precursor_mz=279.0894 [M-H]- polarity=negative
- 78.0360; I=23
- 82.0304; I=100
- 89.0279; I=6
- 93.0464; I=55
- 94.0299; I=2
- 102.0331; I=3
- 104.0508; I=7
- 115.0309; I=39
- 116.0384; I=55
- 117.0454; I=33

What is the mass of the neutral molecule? 280.0960. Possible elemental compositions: C8H17F4N2O2P (+1.1 ppm), C15H12N4O2 (+2.3 ppm), C13H17N2O3P (-3.6 ppm), C12H16ClF3N2 (+4.5 ppm), C8H17FN6S2 (+9.5 ppm); 29 CHNOPSFCl formulas within 10 ppm. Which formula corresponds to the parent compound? C15H12N4O2. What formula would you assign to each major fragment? 116.0384 C7H4N2-, 93.0464 C5H5N2-, 82.0304 C4H4NO-. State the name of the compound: 5-methyl-N,3-bis(pyridin-4-yl)-1,2-oxazole-4-carboxamide. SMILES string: Cc1onc(-c2ccncc2)c1C(=O)Nc1ccncc1. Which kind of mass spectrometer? Bruker timsTOF Pro 2. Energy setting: 60 eV. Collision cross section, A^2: 164.3.
